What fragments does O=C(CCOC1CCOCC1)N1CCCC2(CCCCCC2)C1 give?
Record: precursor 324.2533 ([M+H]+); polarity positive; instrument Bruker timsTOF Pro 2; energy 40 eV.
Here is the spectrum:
Major (> 30 %): 240.1963 / 222.1857 / 168.1754. Moderate (5–30 %): 252.1969 / 194.1545 / 95.0868. Minor (≤ 5 %): 194.1907 / 180.1755 / 166.1598 / 109.1021.
Collision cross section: 185.6
